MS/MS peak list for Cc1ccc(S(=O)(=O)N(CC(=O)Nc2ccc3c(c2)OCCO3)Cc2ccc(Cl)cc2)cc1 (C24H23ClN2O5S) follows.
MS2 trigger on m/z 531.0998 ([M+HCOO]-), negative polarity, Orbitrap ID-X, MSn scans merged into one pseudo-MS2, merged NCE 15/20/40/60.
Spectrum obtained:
intense [above 30% of base peak]: 63.962 [O2S-], 91.055 [C7H7-], 155.017 [C7H7O2S-] | moderate [5-30%]: 107.050 [C7H7O-] | faint [below 5%]: 485.094 [C24H22ClN2O5S-]
